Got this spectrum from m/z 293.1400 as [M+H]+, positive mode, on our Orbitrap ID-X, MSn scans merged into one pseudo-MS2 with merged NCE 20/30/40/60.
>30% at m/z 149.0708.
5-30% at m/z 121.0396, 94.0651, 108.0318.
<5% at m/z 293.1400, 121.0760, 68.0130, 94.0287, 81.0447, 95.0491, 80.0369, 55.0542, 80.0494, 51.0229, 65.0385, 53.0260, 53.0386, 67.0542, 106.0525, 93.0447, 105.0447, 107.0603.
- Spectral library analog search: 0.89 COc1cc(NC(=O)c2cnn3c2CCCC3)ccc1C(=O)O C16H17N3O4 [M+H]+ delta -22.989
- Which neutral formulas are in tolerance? C9H18ClFN8 (+0.1 ppm), C17H16N4O (+1.1 ppm), C15H21N2O2P (-4.6 ppm); 11 CHNOPSFCl formulas within 5 ppm
- Based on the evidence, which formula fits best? C17H16N4O
- 2D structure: O=C(Nc1cccc2cccnc12)c1cnn2c1CCCC2
